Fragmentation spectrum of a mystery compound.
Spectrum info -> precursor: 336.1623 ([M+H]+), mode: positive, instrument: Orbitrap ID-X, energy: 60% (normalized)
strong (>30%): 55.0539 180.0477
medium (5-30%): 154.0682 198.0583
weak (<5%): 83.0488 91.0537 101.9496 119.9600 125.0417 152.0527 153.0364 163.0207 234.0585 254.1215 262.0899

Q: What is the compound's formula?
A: C18H25NO3S
Q: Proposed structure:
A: CCCCOC(=O)c1c(NC(=O)C2CCC2)sc2c1CCCC2
Q: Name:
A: butyl 2-[(cyclobutylcarbonyl)amino]-4,5,6,7-tetrahydro-1-benzothiophene-3-carboxylate
